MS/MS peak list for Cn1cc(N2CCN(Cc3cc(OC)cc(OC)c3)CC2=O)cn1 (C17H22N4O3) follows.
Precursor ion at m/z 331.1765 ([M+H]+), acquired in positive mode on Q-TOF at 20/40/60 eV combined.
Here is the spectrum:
77.039	109	C6H5+
78.046	43	C6H6+
91.055	149	C7H7+
108.057	36	C5H6N3+
121.065	94	C8H9O+
136.052	20	C6H6N3O+
151.076	999	C9H11O2+
180.102	23	C10H14NO2+
206.118	48	C12H16NO2+
243.113	87
286.155	36	C16H20N3O2+
303.182	159	C16H23N4O2+
331.177	105	C17H23N4O3+
CCS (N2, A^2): 188.4
